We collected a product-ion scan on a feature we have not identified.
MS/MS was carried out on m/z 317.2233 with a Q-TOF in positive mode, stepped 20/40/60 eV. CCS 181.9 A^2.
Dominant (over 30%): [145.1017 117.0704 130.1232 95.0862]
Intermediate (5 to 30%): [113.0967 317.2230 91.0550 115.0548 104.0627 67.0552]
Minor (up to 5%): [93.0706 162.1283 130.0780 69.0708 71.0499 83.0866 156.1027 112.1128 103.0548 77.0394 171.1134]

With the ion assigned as [M+H]+, the free molecule has mass 317.2233 - 1.0073 = 316.2160.
Of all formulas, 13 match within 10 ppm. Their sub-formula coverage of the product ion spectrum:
C16H29FN2O3 -0.6 ppm, 38%
C19H28N2O2 +3.0 ppm, 100%
C16H32N2O2S -7.7 ppm, 38%
C12H25FN8O +7.9 ppm, 45%
C24H28 -9.7 ppm, 77%
The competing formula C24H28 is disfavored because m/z 130.1232, explained by C19H28N2O2 as C7H16NO+, is not a subformula ion of it.
Looks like C19H28N2O2 is the answer: fragments fit, +3.0 ppm, RDBE 7.
How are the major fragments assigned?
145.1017 C11H13+, loss of C8H16N2O2
130.1232 C7H16NO+, loss of C12H13NO
117.0704 C9H9+, loss of C10H20N2O2
115.0548 C9H7+, loss of C10H22N2O2
113.0967 C7H13O+, loss of C12H16N2O
95.0862 C7H11+, loss of C12H18N2O2
91.0550 C7H7+, loss of C12H22N2O2; benzyl/tropylium
The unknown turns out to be 1-[(4-cyclobutylphenyl)methyl]-3-[(2-methyloxan-4-yl)methyl]urea; its formula is C19H28N2O2 and its SMILES is CC1CC(CNC(=O)NCc2ccc(C3CCC3)cc2)CCO1.
